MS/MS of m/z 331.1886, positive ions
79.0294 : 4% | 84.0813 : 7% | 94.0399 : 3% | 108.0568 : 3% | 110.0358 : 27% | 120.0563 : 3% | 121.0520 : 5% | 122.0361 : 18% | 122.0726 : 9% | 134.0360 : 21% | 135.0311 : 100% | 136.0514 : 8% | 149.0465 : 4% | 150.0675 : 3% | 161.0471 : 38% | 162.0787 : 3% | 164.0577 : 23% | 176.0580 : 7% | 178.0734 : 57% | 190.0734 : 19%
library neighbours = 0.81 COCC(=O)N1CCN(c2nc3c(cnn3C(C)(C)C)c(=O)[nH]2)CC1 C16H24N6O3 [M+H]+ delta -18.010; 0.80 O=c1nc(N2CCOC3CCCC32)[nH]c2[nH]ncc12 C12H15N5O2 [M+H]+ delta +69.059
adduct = [M+H]+
neutral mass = 330.1804
formula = C16H22N6O2
fragments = 190.0734 C8H8N5O+; 178.0734 C7H8N5O+; 164.0577 C6H6N5O+; 161.0471 C7H5N4O+; 135.0311 C5H3N4O+
rdbe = 9
smiles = CC(C)(C)n1ncc2c(=O)[nH]c(N3CCN(C4CC4)C(=O)C3)nc21
instrument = Bruker timsTOF Pro 2
collision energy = 60 eV
ccs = 184.7
